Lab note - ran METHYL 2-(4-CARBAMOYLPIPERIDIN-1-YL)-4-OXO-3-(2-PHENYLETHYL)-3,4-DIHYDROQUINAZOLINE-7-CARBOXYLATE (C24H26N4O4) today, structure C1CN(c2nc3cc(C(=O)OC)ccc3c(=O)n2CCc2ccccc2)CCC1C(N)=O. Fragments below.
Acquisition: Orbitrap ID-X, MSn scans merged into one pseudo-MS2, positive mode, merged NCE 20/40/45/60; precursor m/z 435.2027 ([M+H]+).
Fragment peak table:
105.0696:100 435.2021:64 232.0716:39 203.0449:37 314.1134:33 95.0489:30 51.0228:30 286.1186:22 79.0540:22 120.0442:20 331.1398:19 77.0384:15 103.0540:14 364.1286:11 163.0390:10 201.0897:10 258.0871:7 65.0385:6 190.0497:6 75.0228:5
